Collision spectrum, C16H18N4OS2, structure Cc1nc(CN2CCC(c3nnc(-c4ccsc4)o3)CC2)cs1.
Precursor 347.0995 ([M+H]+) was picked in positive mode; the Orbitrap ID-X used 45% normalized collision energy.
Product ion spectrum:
# mz | I | label
70.995 | 17 | 
82.065 | 8 | C5H8N+
108.068 | 2 | C6H8N2+
112.021 | 100 | C5H6NS+
130.032 | 4 | 
347.100 | 4 | C16H19N4OS2+
